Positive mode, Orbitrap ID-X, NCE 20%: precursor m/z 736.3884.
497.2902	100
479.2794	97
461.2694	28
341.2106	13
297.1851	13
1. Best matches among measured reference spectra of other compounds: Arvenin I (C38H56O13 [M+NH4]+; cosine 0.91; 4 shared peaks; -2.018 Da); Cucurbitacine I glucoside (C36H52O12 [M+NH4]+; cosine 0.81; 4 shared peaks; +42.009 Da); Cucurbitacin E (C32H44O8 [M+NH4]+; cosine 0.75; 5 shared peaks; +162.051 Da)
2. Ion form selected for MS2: [M+NH4]+
3. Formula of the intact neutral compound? C38H54O13
4. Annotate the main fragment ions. 497.2902 C30H41O6+; 479.2794 C30H39O5+; 461.2694 C30H37O4+; 341.2106 C22H29O3+; 297.1851 C20H25O2+
5. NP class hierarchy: Terpenoids / Triterpenoids / Cucurbitane triterpenoids
6. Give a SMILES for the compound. CC(=O)OC(C)(C)C=CC(=O)C(C)(O)C1C(O)CC2(C)C3CC=C4C(C=C(OC5OC(CO)C(O)C(O)C5O)C(=O)C4(C)C)C3(C)C(=O)CC12C
7. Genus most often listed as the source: Citrullus
